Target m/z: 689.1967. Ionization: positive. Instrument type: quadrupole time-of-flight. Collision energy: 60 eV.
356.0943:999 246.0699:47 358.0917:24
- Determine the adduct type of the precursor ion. [2M+Na]+
- Write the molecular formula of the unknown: C17H19NO4S
- Assigned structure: Cc1ccccc1C(=O)N(Cc1ccco1)C1CCS(=O)(=O)C1
- So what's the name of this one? N-(1,1-dioxo-1lambda6-thiolan-3-yl)-N-[(furan-2-yl)methyl]-2-methylbenzamide
